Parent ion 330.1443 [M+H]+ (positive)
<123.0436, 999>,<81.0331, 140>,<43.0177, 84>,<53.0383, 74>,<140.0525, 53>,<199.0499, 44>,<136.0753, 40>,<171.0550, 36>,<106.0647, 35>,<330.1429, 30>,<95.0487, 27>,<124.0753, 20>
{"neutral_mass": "329.1376", "candidate_formulas": "C17H19N3O4 (-1.6 ppm), C12H19F4N3O3 (+2.3 ppm), C18H20FN3S (+2.5 ppm), C10H24FN5O2S2 (+4.5 ppm); 22 CHNOPSFCl formulas within 5 ppm", "formula": "C17H19N3O4", "smiles": "Cc1cc(C(=O)N2CCN(C(=O)c3ncccc3O)CC2)c(C)o1", "instrument": "Orbitrap ID-X", "collision_energy": "merged NCE 20/30/60"}
